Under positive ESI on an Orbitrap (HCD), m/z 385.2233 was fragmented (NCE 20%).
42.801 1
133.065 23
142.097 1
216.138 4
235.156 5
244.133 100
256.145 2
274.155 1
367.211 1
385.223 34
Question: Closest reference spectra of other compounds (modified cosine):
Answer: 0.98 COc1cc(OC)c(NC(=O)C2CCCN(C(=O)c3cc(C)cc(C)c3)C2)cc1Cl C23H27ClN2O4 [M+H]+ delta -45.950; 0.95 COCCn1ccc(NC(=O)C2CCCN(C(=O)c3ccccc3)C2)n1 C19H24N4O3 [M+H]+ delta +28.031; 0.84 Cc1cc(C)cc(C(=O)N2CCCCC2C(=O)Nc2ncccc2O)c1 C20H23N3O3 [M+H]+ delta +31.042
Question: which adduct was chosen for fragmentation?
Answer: [M+H]+
Question: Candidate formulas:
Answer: C21H28N4O3 (-0.3 ppm), C21H36O2S2 (+0.9 ppm), C20H32O7 (+3.2 ppm); 28 CHNOPSFCl formulas within 5 ppm
Question: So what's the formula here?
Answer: C21H28N4O3
Question: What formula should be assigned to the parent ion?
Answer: C21H29N4O3+
Question: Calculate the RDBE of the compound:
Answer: 10
Question: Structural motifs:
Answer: amide, methoxy, benzene ring, piperidine, pyrazole
Question: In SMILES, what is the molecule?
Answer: COCCn1ccc(NC(=O)C2CCCN(C(=O)c3cc(C)cc(C)c3)C2)n1
